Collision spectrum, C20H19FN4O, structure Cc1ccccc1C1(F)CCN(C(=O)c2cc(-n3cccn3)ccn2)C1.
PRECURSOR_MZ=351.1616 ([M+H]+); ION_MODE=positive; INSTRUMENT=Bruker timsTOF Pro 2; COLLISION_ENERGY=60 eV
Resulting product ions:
143.0724; 100 | 153.1060; 17 C10H14F+ | 155.0870; 8 | 150.0455; 8
CCS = 269.7
